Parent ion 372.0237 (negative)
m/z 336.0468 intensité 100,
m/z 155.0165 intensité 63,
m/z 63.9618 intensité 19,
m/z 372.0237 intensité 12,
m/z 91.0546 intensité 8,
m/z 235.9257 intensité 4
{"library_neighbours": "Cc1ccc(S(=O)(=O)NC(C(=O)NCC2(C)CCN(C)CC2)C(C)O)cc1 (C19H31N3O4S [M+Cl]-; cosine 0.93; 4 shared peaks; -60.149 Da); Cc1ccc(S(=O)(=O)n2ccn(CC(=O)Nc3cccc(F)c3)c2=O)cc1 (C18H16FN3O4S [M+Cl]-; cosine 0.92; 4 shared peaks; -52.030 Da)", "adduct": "[M+Cl]-", "candidate_formulas": "C7H18ClFN5O3PS (+0.7 ppm), C16H16ClNO3S (+1.1 ppm), C14H9F6NO2 (+1.6 ppm), C10H17ClN5O2PS (+4.1 ppm), C13H14ClF2NO5 (+4.3 ppm); 46 CHNOPSFCl formulas within 5 ppm", "formula": "C16H16ClNO3S", "fragments": "336.0468 C16H15ClNO3S-; 63.9618 O2S-", "neutral_losses": "ClH (hydrogen chloride) to 336.0468", "smiles": "O=S(=O)(CCC(=O)Nc1ccc(Cl)cc1)c1ccc(C)cc1", "instrument": "Orbitrap ID-X", "collision_energy": "NCE 15/20/60 merged"}
